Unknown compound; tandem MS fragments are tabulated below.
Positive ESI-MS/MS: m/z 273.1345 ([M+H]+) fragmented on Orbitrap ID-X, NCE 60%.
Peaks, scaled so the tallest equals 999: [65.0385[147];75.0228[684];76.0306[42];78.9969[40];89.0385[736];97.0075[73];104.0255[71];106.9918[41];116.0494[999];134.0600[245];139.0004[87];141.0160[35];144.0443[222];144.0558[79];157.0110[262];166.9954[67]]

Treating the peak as [M+H]+ leaves a neutral of 273.1345 - 1.0073 = 272.1272 Da.
Even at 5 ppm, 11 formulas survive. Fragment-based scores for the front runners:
C14H16N4O2 -0.4 ppm, 86%
C9H17ClN8 +2.8 ppm, 56%
C11H17FN4O3 -4.6 ppm, 50%
Top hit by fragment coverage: C14H16N4O2 [-0.4 ppm, RDBE 9]
Fragment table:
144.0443 C9H6NO+, loss of C5H11N3O
134.0600 C8H8NO+, loss of C6H9N3O
116.0494 C8H6N+, loss of C6H11N3O2
89.0385 C7H5+, loss of C7H12N4O2
75.0228 C6H3+, loss of C8H14N4O2
These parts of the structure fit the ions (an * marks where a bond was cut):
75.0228 *c1cccc(*)c1
Assigned: 1-{3-[(3R)-3-methoxypyrrolidine-1-carbonyl]phenyl}-1H-1,2,3-triazole / C14H16N4O2 / N1(C(=O)c2cccc(-n3ccnn3)c2)CCC(OC)C1
